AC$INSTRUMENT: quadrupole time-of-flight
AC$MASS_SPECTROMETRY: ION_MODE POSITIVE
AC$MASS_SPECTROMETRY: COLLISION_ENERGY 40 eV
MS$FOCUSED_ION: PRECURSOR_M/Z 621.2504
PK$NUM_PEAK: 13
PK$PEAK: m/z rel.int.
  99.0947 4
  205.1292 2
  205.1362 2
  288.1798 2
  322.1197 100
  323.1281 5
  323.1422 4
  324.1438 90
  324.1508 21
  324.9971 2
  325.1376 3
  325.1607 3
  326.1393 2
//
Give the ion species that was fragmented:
[2M+Na]+
How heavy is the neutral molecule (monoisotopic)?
299.1304
From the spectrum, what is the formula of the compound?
C13H21N3O3S
Substructures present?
tertiary amine; sulfonamide; pyridine; piperidine
Proposed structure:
Cn1ccc(CN2CCCC(NS(C)(=O)=O)C2)cc1=O
